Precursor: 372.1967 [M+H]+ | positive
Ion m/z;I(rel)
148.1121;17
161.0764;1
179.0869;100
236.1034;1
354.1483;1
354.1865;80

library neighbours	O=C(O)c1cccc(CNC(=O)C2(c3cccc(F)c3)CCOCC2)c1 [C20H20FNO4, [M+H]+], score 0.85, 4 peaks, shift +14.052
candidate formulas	C19H31Cl2N3 (-0.2 ppm), C22H26FNO3 (-0.7 ppm), C15H31F2N3OS2 (+4.7 ppm); 28 CHNOPSFCl formulas within 5 ppm
formula	C22H26FNO3
neutral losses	H2O (water) to 354.1865
name	N-[2-(3,5-dimethylphenyl)-2-hydroxyethyl]-4-(4-fluorophenyl)oxane-4-carboxamide
smiles	Cc1cc(C)cc(C(O)CNC(=O)C2(c3ccc(F)cc3)CCOCC2)c1
instrument	Orbitrap ID-X
collision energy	15% (normalized)
